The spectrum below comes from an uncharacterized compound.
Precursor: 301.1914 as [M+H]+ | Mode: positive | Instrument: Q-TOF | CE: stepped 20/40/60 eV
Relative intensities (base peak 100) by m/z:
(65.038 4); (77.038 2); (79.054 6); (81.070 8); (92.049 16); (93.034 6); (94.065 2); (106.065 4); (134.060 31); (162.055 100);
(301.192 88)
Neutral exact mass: 300.1838
Provide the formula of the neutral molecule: C18H24N2O2
What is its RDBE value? 8
Top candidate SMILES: CC(=O)Nc1cccc(C(=O)N2CCCC3CCCCC32)c1
